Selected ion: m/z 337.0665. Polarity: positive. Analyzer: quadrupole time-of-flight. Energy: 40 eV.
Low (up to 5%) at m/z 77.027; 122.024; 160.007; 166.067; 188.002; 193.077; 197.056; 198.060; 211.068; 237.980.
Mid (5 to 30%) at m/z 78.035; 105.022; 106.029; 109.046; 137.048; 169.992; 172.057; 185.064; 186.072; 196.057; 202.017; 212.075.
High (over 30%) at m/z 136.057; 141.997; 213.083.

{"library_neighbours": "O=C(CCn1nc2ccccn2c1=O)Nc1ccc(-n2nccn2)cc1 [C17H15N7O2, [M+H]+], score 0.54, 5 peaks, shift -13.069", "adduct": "[M+H]+", "formula": "C15H13FN2O4S", "rdbe": "10", "smiles": "COC(=O)c1ccc(S(=O)(=O)N2CCc3c(F)cccc32)cn1"}
